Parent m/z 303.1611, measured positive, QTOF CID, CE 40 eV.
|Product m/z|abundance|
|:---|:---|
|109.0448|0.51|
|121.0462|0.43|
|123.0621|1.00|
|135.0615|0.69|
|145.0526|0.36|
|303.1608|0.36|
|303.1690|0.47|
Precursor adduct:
[M+H]+
Give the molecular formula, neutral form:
C16H19FN4O
functional_groups:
amide; benzene ring; aryl fluoride
Structure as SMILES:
Cn1nncc1C(=O)N1CCCC(c2ccc(F)cc2)CC1
